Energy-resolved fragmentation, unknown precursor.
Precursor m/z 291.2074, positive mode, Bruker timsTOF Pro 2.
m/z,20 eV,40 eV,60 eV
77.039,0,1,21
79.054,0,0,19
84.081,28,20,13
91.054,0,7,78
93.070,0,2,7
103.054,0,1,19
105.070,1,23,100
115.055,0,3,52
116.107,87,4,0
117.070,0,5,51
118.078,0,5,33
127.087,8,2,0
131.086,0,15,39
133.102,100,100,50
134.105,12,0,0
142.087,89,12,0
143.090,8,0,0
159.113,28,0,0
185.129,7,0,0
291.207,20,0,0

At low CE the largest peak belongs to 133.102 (C10H13+); by high CE, 105.070 (C8H9+) is largest.
1. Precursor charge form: [M+H]+
2. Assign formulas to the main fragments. 159.113 C7H15N2O2+; 142.087 C7H12NO2+; 133.102 C10H13+; 131.086 C10H11+; 118.078 C9H10+; 117.070 C9H9+; 116.107 C6H14NO+; 115.055 C9H7+
3. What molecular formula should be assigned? C17H26N2O2
4. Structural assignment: COC1CCN(C(=O)NC(C)c2cc(C)ccc2C)CC1
